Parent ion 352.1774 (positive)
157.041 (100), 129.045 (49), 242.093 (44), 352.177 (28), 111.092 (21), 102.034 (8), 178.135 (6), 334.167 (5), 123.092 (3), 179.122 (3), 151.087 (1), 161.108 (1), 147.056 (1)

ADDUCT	[M+H]+
NEUTRAL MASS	351.1695
CANDIDATE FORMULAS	C19H21N5O2 (+1.7 ppm), C11H25N7O4S (+3.6 ppm), C16H22F5N3 (-9.3 ppm), C19H26FNO2S (+9.4 ppm), C24H21N3 (-9.8 ppm); 41 CHNOPSFCl formulas within 10 ppm
FORMULA	C19H21N5O2
FRAGMENTS	242.093 C13H12N3O2+, 157.041 C9H5N2O+, 129.045 C8H5N2+
SMILES	Cc1nn(C)c(C)c1C1OCCC1NC(=O)c1ccc2nccnc2c1
INSTRUMENT	Bruker timsTOF Pro 2
COLLISION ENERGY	stepped 20/40/60 eV
CCS	187.2
